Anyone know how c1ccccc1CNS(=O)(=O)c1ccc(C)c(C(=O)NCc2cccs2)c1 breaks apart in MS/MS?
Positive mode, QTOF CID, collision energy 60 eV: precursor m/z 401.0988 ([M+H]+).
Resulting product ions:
167.086 , 22
165.071 , 33
152.062 , 30
135.045 , 32
119.050 , 133
107.050 , 22
99.007 , 48
97.011 , 999
91.055 , 241
79.054 , 23
